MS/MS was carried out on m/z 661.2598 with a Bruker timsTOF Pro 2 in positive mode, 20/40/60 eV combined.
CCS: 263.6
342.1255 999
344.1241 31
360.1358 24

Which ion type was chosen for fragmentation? [2M+Na]+. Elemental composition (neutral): C16H21N3O2S.
